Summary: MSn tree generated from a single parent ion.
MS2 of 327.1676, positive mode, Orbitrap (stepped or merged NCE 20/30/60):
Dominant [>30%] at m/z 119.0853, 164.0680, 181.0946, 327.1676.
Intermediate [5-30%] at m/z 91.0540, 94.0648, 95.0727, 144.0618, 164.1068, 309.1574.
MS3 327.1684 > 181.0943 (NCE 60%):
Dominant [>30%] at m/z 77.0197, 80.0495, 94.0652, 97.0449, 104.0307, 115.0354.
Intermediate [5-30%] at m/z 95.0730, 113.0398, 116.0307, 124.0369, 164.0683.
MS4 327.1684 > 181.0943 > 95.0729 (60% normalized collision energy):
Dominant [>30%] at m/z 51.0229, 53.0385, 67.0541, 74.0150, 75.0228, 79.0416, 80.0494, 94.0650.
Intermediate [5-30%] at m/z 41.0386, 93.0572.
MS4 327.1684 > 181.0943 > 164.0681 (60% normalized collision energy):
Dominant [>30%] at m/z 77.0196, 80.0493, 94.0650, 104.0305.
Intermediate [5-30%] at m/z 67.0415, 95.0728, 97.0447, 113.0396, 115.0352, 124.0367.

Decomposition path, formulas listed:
C17H22F3N2O+ -(C10H10O)-> C7H12F3N2+ -(CH3F3N)-> C6H9N+
C17H22F3N2O+ -(C10H10O)-> C7H12F3N2+ -(H3N)-> C7H9F3N+
- Anyone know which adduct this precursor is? [M+H]+
- Molecular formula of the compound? C17H21F3N2O
- Putative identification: rac-2-(3-ethylphenyl)-N-{[(1R,5S)-5-(trifluoromethyl)-3-azabicyclo[3.1.0]hexan-1-yl]methyl}acetamide
- What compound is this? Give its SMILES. CCc1cccc(CC(=O)NCC23CNCC2(C(F)(F)F)C3)c1
